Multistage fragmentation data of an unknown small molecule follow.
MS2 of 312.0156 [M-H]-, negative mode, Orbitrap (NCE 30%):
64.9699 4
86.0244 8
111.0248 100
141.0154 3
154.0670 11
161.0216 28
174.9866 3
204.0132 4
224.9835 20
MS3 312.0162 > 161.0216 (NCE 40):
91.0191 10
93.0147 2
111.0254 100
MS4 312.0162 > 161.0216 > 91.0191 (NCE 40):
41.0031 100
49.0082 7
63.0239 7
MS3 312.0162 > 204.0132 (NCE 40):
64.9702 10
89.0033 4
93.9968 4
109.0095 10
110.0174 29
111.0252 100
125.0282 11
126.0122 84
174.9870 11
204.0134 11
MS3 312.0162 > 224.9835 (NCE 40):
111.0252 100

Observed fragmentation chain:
C10H9F3NO5S- -(C3H5NO4S)-> C7H4F3O- -(CHF3)-> C6H3O-
C10H9F3NO5S- -(C3H2F2O2)-> C7H7FNO3S-
C10H9F3NO5S- -(C3H5NO2)-> C7H4F3O3S-
Q: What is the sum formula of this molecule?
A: C10H10F3NO5S
Q: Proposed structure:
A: CN(CC(=O)O)S(=O)(=O)c1cc(F)ccc1OC(F)F
Q: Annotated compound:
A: 2-[N-methyl-2-(difluoromethoxy)-5-fluorobenzenesulfonamido]acetic acid
